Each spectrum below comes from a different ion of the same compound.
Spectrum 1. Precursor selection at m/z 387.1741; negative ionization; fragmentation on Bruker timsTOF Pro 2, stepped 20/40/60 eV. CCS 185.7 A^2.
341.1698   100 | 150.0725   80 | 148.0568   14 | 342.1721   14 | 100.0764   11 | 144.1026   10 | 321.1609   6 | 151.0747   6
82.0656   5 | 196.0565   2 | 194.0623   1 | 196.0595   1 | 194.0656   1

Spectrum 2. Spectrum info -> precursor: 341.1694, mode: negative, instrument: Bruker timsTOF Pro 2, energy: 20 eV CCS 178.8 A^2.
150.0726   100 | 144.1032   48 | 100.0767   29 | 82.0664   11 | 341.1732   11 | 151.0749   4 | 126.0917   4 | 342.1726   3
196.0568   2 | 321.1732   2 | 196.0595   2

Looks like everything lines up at 342.1759 from 387.1741 as [M+HCOO]-, 342.1767 from 341.1694 as [M-H]- neutral.
Proposed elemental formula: C17H24F2N2O3
Major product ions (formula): from the [M+HCOO]- precursor, 341.1698 C17H23F2N2O3-, 150.0725 C9H9FN-, 148.0568 C9H7FN-, 144.1026 C7H14NO2-, 100.0764 C5H10NO-
Structure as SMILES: CC(O)CC1COCCN1C(=O)NCC(C)c1ccc(F)cc1F
